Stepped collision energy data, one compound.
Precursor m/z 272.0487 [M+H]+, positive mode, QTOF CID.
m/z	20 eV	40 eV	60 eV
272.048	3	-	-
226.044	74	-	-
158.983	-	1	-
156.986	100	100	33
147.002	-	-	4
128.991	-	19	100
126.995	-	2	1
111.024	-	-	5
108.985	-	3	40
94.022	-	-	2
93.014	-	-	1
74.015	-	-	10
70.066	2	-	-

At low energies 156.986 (C7H3ClFO+) dominates the spectrum; 128.991 (C6H3ClF+) does so at high energies.
- Assign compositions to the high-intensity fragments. 226.044 C11H10ClFNO+, 156.986 C7H3ClFO+, 128.991 C6H3ClF+
- Formula: C12H11ClFNO3
- Canonical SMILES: O=C(O)C1CCCN1C(=O)c1cc(Cl)ccc1F
